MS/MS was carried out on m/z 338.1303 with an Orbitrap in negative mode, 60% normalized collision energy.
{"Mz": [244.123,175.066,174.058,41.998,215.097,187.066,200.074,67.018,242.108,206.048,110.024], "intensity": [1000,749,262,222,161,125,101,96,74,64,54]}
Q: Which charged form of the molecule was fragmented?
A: [M-H]-
Q: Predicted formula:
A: C19H18FN3O2
Q: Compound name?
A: 3-[3-(4-FLUOROPHENYL)-1H-PYRAZOL-5-YL]-1-(FURAN-3-CARBONYL)PIPERIDINE
Q: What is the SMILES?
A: O=C(c1ccoc1)N1CCCC(c2cc(-c3ccc(F)cc3)n[nH]2)C1
